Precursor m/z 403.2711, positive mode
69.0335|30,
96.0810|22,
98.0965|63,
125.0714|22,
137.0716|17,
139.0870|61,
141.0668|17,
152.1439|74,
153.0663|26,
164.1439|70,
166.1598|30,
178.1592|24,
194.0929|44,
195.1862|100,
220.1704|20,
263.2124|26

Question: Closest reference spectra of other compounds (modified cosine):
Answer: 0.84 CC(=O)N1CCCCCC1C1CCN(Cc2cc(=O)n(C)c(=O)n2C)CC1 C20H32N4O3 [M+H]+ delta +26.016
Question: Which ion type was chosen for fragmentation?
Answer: [M+H]+
Question: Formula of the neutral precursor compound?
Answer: C22H34N4O3
Question: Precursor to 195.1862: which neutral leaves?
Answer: C10H12N2O3
Question: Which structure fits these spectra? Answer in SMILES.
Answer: Cn1c(CN2CCC(C3CCCCCN3C(=O)C3CC3)CC2)cc(=O)n(C)c1=O
Question: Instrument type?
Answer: Bruker timsTOF Pro 2
Question: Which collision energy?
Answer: 60 eV
Question: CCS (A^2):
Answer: 195.1
